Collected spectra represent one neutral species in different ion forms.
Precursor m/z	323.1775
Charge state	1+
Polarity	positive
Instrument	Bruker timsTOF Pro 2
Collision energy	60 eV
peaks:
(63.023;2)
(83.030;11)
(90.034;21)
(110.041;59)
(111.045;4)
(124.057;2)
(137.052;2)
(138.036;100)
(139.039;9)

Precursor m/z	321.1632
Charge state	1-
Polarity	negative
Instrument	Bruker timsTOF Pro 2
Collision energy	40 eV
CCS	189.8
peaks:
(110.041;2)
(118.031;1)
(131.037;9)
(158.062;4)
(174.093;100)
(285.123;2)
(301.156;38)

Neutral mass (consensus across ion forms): 322.1702 from 323.1775 as [M+H]+; 322.1705 from 321.1632 as [M-H]-
Q: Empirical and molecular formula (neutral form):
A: C17H23FN2O3
Q: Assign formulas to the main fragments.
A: from the [M-H]- precursor, 301.156 C17H21N2O3-; 174.093 C11H12NO-; 158.062 C10H8NO-; 131.037 C8H5NO-
Q: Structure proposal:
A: CC(C)CC(=O)Nc1ccc(C(=O)NC2CCCOC2)cc1F
